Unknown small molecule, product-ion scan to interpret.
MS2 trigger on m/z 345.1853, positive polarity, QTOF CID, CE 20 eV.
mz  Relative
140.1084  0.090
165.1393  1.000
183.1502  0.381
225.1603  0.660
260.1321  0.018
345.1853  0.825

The [M+H]+ assignment implies a neutral mass of 345.1853 - 1.0073 = 344.1780 Da.
formula_candidates=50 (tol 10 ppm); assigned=C16H28N2O4S; error=+3.0 ppm; rdbe=4
Fragment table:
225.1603 C12H21N2O2+, loss of C4H8O2S
183.1502 C10H19N2O+, loss of C6H10O3S
165.1393 C10H17N2+, loss of C6H12O4S
140.1084 C8H14NO+, loss of C8H15NO3S
Fragment-to-structure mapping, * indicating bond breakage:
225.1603 *CC(=O)N1CCCCC1CN1CCCC1=O
183.1502 *N1CCCCC1CN1CCCC1=O
ID: CC(C)(C)S(=O)(=O)CC(=O)N1CCCCC1CN1CCCC1=O  FORMULA: C16H28N2O4S
